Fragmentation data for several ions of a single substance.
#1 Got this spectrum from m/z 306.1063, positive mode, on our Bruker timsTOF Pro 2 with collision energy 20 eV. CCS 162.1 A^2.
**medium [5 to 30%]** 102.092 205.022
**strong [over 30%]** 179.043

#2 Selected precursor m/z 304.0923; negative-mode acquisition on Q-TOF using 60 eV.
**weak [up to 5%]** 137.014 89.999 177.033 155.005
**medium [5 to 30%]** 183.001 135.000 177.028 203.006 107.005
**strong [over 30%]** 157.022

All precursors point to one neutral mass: 305.0990 from 306.1063 as [M+H]+, 305.0996 from 304.0923 as [M-H]-.
Formula	C12H14F3N3O3
Fragments	from the [M+H]+ precursor, 205.022 C7H4F3N2O2+; 179.043 C6H6F3N2O+; 102.092 C5H12NO+
Name	1-[2-oxo-5-(trifluoromethyl)-1,2-dihydropyridin-3-yl]-3-[(oxolan-3-yl)methyl]urea
Smiles	O=C(NCC1CCOC1)Nc1cc(C(F)(F)F)c[nH]c1=O
